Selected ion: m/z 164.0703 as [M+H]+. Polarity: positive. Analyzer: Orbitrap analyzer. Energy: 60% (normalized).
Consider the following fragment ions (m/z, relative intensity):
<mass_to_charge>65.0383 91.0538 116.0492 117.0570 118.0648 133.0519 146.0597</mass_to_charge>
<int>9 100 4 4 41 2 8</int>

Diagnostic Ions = 91.0538 = benzyl/tropylium
Formula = C9H9NO2
Rdbe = 6
Groups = carboxylic acid; aniline nitrogen; benzene ring
Smiles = O=C(O)c1cccc2c1NCC2
